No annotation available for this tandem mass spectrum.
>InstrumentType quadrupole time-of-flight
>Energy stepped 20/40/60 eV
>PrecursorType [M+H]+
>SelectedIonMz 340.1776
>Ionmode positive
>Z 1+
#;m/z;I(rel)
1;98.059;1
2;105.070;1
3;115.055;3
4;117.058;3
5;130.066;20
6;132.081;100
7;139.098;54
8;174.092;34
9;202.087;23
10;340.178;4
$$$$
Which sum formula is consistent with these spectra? C18H21N5O2. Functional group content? amide; benzene ring. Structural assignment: c12ccccc1CN(C(C)=O)C(C(=O)Nc1nnc(C)n1C1CC1)C2.
